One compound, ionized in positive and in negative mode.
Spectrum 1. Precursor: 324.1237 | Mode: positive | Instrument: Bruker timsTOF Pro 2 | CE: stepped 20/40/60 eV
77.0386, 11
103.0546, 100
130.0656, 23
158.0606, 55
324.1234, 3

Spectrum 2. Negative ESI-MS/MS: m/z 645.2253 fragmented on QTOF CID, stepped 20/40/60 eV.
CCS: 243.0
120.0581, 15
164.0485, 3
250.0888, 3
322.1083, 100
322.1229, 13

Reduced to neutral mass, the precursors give 323.1164 from 324.1237 as [M+H]+, 323.1163 from 645.2253 as [2M-H]-.
Composition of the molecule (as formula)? C19H17NO4
Fragment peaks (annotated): from the [2M-H]- precursor, 322.1083 C19H16NO4-; 120.0581 C8H8O-
SMILES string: c1ccccc1-c1nc(COc2ccc(CCC(=O)O)cc2)co1
